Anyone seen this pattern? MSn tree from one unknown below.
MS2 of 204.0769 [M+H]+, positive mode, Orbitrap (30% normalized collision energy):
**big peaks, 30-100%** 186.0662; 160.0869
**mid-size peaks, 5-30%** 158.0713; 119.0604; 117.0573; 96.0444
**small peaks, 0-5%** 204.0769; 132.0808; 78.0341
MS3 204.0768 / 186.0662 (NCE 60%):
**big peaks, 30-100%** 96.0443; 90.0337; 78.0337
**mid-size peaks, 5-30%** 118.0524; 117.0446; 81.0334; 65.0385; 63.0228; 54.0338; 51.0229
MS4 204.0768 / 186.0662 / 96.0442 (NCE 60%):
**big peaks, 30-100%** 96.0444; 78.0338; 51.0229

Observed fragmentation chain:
C10H10N3O2+, minus H2O gives C10H8N3O+
formula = C10H9N3O2
smiles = Cc1cc(C(=O)O)nn1-c1ccccn1
